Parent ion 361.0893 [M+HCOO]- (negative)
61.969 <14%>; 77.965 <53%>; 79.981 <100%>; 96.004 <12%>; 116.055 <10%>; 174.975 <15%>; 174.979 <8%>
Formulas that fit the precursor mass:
C18H14F2O3 (0.0 ppm), C13H20N2O3S2 (-1.4 ppm), C10H22Cl2N4OS (+6.2 ppm), C13H20F4S2 (-10.0 ppm); 64 CHNOPSFCl formulas within 10 ppm
Empirical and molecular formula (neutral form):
C13H20N2O3S2
Peak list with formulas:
79.981 H2NO2S-; 77.965 NO2S-; 61.969 NOS-
Q: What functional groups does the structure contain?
amide, sulfonamide, thiophene
In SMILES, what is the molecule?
Cc1sc(C(=O)N(CC(C)C)C2CC2)cc1S(N)(=O)=O
Instrument:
Bruker timsTOF Pro 2
CE:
60 eV
Collision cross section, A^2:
180.2
